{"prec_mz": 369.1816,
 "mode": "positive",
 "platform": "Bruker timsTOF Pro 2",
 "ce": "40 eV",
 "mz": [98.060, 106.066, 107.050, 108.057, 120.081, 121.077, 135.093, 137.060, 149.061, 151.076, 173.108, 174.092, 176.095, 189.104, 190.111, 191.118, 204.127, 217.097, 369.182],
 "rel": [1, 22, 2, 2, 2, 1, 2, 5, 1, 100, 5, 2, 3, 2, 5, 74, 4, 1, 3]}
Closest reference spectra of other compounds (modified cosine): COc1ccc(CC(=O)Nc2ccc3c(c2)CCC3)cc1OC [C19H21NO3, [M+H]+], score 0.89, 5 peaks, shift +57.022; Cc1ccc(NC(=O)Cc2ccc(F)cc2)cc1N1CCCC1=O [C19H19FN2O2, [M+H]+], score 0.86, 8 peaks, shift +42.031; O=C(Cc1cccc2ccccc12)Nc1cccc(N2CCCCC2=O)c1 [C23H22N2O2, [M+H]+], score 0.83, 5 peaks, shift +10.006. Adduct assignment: [M+H]+. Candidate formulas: C21H24N2O4 (+1.9 ppm), C19H29O5P (-2.5 ppm), C18H28N2O4S (-7.2 ppm), C17H26FN4O2P (-9.3 ppm), C18H26ClFN4O (-9.8 ppm); 69 CHNOPSFCl formulas within 10 ppm. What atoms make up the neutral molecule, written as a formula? C21H24N2O4. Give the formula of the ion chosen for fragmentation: C21H25N2O4+. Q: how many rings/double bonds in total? 11. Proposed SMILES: COc1ccc(CC(=O)Nc2ccc(N3CCCC3=O)c(C)c2)cc1OC. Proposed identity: 2-(3,4-dimethoxyphenyl)-N-[3-methyl-4-(2-oxopyrrolidin-1-yl)phenyl]acetamide.
